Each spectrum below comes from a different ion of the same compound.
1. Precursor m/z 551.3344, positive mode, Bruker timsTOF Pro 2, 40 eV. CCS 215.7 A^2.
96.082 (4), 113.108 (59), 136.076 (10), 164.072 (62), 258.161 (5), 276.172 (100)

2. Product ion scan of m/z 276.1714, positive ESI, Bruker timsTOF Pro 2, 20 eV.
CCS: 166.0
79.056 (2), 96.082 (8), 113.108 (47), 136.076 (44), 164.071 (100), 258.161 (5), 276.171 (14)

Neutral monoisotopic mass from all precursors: 275.1636 from 551.3344 as [2M+H]+, 275.1641 from 276.1714 as [M+H]+.
Formula	C15H21N3O2
Fragments	from the [M+H]+ precursor, 258.161 C15H20N3O+, 164.071 C9H10NO2+, 136.076 C8H10NO+, 113.108 C6H13N2+, 96.082 C6H10N+
Smiles	Cc1cc(C)c(CC(=O)N2CC3CCC3(N)C2)c(=O)[nH]1
